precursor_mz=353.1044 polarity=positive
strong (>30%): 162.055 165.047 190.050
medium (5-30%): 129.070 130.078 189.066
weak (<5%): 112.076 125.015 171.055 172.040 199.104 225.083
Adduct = [M+H]+
Neutral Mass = 352.0979
Formula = C20H17ClN2O2
Precursor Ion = C20H18ClN2O2+
Fragments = 189.066 C10H9N2O2+, 165.047 C10H10Cl+, 130.078 C10H10+, 129.070 C10H9+
Groups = amide; benzene ring; pyridine; aryl chloride
Smiles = O=C(NC1CC(c2cccc(Cl)c2)C1)c1cc2ccccc2c(=O)[nH]1
Instrument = Orbitrap ID-X
Collision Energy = 30% (normalized)
